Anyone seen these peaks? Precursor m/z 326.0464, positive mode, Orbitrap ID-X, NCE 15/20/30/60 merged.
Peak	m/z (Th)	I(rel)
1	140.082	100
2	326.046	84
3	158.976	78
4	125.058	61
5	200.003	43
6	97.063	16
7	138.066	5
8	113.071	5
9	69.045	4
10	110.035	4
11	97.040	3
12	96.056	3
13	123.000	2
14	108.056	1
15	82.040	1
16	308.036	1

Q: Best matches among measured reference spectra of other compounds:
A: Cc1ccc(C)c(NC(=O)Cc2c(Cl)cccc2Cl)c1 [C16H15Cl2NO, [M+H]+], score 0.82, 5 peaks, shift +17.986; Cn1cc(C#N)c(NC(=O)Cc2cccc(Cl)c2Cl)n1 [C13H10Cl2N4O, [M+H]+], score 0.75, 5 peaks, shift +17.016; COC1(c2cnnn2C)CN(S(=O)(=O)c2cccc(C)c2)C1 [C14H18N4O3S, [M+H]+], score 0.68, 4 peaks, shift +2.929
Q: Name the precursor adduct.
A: [M+H]+
Q: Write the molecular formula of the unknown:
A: C14H13Cl2N3O2
Q: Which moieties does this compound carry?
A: amide; methoxy; benzene ring; pyrimidine; aryl chloride
Q: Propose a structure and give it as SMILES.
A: COc1cnc(N(C)C(=O)Cc2c(Cl)cccc2Cl)nc1
